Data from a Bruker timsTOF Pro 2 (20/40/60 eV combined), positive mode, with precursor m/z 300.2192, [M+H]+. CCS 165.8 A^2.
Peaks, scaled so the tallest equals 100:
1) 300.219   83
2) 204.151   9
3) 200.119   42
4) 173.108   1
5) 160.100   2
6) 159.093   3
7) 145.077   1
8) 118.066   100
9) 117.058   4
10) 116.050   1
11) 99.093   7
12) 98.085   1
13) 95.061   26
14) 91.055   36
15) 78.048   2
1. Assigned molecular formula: C17H25N5
2. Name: N-[(1-methyl-1H-pyrazol-4-yl)methyl]-3-[(4-methylpiperazin-1-yl)methyl]aniline
3. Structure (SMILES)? CN1CCN(Cc2cccc(NCc3cnn(C)c3)c2)CC1
